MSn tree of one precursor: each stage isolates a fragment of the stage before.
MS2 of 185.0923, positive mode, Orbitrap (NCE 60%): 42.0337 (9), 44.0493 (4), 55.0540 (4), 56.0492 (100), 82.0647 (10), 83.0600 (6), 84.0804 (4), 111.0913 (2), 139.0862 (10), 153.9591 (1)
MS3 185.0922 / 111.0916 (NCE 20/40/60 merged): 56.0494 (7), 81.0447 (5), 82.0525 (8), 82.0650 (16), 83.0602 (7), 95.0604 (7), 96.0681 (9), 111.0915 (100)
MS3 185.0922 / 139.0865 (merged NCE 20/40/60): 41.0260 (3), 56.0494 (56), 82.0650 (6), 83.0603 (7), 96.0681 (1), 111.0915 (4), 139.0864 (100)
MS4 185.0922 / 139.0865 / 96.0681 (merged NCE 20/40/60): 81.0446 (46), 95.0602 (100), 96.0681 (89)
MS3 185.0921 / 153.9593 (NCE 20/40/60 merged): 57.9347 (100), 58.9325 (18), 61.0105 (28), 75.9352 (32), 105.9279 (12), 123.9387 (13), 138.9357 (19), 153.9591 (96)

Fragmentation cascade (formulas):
C8H13N2O3+, minus C2H2O3 gives C6H11N2+
C8H13N2O3+, minus CH2O2 gives C7H11N2O+, minus C2H3O gives C5H8N2+
{"adduct": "[M+H]+", "formula": "C8H12N2O3", "smiles": "O=C(O)CN1CCN(C2CC2)C1=O"}
